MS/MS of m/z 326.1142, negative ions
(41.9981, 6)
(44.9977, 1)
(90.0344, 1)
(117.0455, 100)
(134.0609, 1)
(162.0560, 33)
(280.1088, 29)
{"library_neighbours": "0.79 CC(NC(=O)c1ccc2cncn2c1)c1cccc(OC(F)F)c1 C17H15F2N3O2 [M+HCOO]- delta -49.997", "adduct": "[M+HCOO]-", "formula": "C16H15N3O2", "diagnostic_ions": "41.9981 = cyanate", "smiles": "N#Cc1ccc(NC(=O)NCC(O)c2ccccc2)cc1", "instrument": "Orbitrap ID-X", "collision_energy": "NCE 15/20/60 merged"}
